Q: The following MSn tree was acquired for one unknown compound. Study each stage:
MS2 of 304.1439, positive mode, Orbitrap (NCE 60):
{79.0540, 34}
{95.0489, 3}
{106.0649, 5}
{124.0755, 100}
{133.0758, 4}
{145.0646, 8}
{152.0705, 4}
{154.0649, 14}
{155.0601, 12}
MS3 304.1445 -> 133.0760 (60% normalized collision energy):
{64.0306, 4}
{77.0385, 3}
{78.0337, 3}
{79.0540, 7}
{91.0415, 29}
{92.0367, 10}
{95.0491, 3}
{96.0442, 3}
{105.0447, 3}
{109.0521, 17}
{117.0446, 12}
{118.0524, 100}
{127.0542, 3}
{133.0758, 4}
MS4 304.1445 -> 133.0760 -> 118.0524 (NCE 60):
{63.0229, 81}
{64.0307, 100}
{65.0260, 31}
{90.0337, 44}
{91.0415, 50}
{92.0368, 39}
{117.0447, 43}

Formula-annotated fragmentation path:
C19H18N3O+ -(C11H9NO)-> C8H9N2+ -(CH3)-> C7H6N2+
What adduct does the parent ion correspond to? [M+H]+
Write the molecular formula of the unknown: C19H17N3O
Molecular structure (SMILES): CCc1ccc(C(=O)NN=Cc2cccc3ccccc23)nc1
